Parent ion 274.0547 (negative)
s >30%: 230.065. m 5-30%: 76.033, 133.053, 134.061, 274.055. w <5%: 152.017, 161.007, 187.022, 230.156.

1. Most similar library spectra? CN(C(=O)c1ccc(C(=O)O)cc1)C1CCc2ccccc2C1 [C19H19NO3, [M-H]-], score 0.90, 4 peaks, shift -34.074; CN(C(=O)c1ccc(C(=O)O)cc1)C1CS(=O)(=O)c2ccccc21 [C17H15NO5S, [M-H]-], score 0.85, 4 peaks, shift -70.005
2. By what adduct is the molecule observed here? [M-H]-
3. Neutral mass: 275.0616
4. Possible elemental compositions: C14H13NO3S (+1.3 ppm), C7H19ClN3O2PS (-1.6 ppm), C8H15F2NO5S (-7.0 ppm), C10H13NO8 (-7.8 ppm), C8H18ClNO5S (+9.3 ppm); 34 CHNOPSFCl formulas within 10 ppm
5. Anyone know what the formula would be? C14H13NO3S
6. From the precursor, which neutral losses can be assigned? CO2 (carbon dioxide) to 230.065
7. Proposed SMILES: CN(Cc1ccsc1)C(=O)c1ccc(C(=O)O)cc1
8. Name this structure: 4-{methyl[(thiophen-3-yl)methyl]carbamoyl}benzoic acid
9. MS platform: Bruker timsTOF Pro 2
10. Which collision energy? stepped 20/40/60 eV
11. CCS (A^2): 173.6
